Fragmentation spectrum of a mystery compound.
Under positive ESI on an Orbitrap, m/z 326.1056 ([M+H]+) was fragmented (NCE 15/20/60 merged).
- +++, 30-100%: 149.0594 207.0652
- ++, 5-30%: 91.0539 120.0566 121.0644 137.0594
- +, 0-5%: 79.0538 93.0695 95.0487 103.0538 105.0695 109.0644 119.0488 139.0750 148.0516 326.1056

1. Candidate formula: C15H19NO5S
2. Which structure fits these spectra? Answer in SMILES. c1(C)cc(C(=O)N2CC[S+]([O-])CC2)cc(C)c1OCC(=O)O
